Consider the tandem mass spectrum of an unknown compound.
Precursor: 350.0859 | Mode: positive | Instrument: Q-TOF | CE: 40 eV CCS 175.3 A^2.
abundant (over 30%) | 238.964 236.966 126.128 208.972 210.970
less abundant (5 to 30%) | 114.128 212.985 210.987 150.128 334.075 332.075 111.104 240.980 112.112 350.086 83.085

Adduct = [M+H]+
Neutral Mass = 349.0790
Fragments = 236.966 C9H6BrN2O+, 208.972 C8H6BrN2+, 126.128 C8H16N+
Formula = C16H20BrN3O
Rdbe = 8
Smiles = CC1CC(C)CN(Cc2cc(=O)n3cc(Br)ccc3n2)C1
